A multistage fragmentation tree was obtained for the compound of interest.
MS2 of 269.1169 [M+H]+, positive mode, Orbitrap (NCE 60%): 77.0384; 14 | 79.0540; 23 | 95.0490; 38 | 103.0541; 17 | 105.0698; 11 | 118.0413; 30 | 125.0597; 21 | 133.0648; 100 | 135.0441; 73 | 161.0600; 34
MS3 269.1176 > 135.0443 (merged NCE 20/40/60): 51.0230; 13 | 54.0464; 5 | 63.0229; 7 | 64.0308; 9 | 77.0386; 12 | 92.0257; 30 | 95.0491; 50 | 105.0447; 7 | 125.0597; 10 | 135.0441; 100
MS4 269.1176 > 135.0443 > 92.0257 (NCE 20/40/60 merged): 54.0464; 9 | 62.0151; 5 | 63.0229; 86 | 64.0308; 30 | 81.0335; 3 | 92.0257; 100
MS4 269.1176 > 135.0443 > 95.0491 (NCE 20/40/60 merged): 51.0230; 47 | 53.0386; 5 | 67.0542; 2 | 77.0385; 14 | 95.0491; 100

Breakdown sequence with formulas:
C17H17O3+ -(C9H10O)-> C8H7O2+ -(C2H3O)-> C6H4O+
C17H17O3+ -(C9H10O)-> C8H7O2+ -(C2O)-> C6H7O+
formula: C17H16O3
class: Chalcones and dihydrochalcones
smiles: COc1ccc(C=CC(=O)c2ccc(OC)cc2)cc1
name: 4,4'-Dimethoxychalcone
